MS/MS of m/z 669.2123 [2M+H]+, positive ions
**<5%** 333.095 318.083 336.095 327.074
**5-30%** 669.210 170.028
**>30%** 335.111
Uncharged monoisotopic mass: 334.1021. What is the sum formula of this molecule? C13H22N2O4S2. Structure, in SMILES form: CC(C)(C)CCS(=O)(=O)NCc1cccc(S(N)(=O)=O)c1. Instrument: Bruker timsTOF Pro 2. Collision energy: 20 eV. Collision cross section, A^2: 241.3.
